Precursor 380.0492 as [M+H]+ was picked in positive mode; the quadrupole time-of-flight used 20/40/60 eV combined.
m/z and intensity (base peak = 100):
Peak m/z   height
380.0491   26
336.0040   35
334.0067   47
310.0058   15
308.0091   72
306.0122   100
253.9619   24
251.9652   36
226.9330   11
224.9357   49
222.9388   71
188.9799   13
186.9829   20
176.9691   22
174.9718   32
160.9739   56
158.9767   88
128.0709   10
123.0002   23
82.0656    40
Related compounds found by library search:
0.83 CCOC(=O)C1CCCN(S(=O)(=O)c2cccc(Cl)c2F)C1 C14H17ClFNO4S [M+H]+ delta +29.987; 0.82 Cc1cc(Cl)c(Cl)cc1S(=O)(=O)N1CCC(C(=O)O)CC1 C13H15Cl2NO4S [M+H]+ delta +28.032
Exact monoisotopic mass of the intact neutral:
379.0412
State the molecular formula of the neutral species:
C15H19Cl2NO4S
Which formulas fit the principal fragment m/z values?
306.0122 C12H14Cl2NO2S+; 222.9388 C7H5Cl2O2S+; 158.9767 C7H5Cl2+
Fragment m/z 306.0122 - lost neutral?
C3H6O2
Unsaturation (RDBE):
6
Canonical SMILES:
CCOC(=O)C1CCN(S(=O)(=O)c2cc(C)c(Cl)cc2Cl)CC1
